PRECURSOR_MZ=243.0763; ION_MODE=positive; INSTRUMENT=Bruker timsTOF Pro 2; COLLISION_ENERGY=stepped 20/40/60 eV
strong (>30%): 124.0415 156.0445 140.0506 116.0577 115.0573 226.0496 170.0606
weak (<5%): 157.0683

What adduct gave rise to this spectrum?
[M+H]+
Give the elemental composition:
C13H10N2O3
Compound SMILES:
N#Cc1cccc(OCc2ccoc2C(N)=O)c1
